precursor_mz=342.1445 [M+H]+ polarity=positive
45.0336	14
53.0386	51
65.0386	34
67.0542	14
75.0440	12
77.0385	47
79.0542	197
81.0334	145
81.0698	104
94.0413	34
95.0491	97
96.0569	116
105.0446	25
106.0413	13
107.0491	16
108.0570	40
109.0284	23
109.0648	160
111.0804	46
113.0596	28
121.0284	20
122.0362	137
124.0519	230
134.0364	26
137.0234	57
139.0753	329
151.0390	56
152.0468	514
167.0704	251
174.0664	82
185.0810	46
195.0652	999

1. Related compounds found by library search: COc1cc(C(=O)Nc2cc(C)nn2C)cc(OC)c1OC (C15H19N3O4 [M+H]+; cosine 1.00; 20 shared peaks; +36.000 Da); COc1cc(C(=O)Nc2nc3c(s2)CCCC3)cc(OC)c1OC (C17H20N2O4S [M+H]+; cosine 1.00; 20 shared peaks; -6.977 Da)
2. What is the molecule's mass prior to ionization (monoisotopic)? 341.1376
3. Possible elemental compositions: C18H19N3O4 (-1.0 ppm), C12H25Cl2N5O2 (-3.8 ppm), C11H16F5N7 (-4.4 ppm); 28 CHNOPSFCl formulas within 5 ppm
4. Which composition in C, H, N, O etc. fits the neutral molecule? C18H19N3O4
5. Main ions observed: 195.0652 C10H11O4+; 174.0664 C9H8N3O+; 167.0704 C9H11O3+; 152.0468 C8H8O3+; 139.0753 C8H11O2+; 124.0519 C7H8O2+; 122.0362 C7H6O2+; 109.0648 C7H9O+
6. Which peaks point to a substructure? 77.0385 = phenyl
7. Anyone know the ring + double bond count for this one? 11
8. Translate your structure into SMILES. COc1cc(C(=O)Nc2nc3ccccc3n2C)cc(OC)c1OC
9. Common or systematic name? 3,4,5-trimethoxy-N-(1-methyl-1H-benzimidazol-2-yl)benzamide
10. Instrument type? Orbitrap ID-X
11. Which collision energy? NCE 60%
